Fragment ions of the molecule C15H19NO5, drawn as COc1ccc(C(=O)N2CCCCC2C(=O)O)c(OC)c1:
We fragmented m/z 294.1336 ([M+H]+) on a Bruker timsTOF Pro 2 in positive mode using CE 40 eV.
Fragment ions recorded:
| m/z | rel. int. | ion |
|---|---|---|
| 77.0399 | 2 | C6H5+ |
| 109.0653 | 2 | C7H9O+ |
| 122.0371 | 9 | C7H6O2+ |
| 135.0450 | 2 | C8H7O2+ |
| 150.0322 | 6 |  |
| 165.0556 | 100 | C9H9O3+ |
